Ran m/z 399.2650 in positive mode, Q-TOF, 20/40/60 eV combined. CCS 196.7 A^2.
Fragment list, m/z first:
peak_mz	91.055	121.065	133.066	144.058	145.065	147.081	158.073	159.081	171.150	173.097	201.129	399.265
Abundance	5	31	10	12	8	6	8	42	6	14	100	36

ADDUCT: [M+H]+
FORMULA: C24H34N2O3
SMILES: CCCC(=O)NC1CCCN(C(=O)C2(c3ccc(OC)cc3)CC3(CCC3)C2)C1
